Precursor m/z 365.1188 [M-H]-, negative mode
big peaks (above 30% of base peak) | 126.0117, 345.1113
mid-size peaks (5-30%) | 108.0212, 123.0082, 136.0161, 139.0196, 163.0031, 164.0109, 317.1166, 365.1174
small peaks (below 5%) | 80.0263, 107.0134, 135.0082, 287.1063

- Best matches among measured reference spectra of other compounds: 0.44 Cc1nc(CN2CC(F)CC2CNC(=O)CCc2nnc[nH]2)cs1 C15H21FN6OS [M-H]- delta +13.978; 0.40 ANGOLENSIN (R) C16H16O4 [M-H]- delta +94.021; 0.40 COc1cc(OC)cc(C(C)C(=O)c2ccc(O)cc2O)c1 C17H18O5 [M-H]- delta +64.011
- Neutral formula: C22H19FO4
- Canonical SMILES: Cc1ccccc1-c1cccc(COc2ccc(OCC(=O)O)c(F)c2)c1
- MS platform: Orbitrap ID-X
- Energy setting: stepped or merged NCE 15/20/60
